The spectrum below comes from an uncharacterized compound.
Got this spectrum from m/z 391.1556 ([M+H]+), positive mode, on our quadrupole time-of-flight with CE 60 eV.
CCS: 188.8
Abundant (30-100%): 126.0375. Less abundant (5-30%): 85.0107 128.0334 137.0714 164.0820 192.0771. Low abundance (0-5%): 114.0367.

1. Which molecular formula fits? C17H22N6O3S
2. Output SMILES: c12c(=O)n(C)c(=O)n(C)c1ncn2CCCC(=O)NCCc1csc(C)n1
